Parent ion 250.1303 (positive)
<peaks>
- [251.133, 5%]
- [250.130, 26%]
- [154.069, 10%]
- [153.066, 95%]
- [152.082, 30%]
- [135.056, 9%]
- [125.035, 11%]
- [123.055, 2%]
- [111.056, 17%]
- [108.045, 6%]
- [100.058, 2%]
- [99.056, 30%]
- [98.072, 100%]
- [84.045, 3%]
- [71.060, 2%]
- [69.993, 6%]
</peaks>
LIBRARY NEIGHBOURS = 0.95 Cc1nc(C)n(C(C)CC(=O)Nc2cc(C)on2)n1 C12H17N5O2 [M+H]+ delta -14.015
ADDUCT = [M+H]+
NEUTRAL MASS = 249.1226
FORMULA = C11H15N5O2
FRAGMENTS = 153.066 C7H9N2O2+; 152.082 C7H10N3O+; 135.056 C7H7N2O+; 125.035 C5H5N2O2+; 111.056 C5H7N2O+; 99.056 C4H7N2O+; 98.072 C4H8N3+
SMILES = Cc1nc(C)n(CCC(=O)Nc2cc(C)on2)n1
INSTRUMENT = Bruker timsTOF Pro 2
COLLISION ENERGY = stepped 20/40/60 eV
CCS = 156.8
